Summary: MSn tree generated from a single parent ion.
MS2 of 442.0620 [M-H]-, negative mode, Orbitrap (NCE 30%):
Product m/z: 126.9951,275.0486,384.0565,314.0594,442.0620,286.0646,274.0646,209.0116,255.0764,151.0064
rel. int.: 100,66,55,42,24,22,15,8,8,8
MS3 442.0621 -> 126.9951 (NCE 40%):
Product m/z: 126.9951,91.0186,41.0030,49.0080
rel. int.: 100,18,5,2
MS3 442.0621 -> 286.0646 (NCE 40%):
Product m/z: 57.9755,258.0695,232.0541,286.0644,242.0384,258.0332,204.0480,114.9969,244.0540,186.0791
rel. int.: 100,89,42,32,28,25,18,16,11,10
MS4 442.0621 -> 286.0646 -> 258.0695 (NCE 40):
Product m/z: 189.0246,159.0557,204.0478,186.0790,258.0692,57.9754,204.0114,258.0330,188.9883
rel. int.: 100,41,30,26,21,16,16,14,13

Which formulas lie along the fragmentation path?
C21H17ClN3O4S- -(C15H13N3O3S)-> C6H4ClO-
From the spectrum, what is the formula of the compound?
C21H18ClN3O4S
Compound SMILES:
N(C(=O)COc1ccc(Cl)cc1)c1nc(-c2ccc3c(c2)NC(=O)C(C)O3)c(C)s1
